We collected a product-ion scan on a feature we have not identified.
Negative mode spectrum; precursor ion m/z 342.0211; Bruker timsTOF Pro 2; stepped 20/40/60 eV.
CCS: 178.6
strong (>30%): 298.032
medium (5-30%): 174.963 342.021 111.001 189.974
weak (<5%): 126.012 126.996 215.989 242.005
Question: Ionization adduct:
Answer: [M-H]-
Question: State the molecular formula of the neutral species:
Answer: C14H14ClNO5S
Question: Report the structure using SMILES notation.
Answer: O=C(O)c1ccc(S(=O)(=O)NC2CC3OC2C2CC32)c(Cl)c1
Question: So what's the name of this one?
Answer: rac-3-chloro-4-{[(1R,2S,4R,5R,6S)-8-oxatricyclo[3.2.1.0,2,4]octan-6-yl]sulfamoyl}benzoic acid
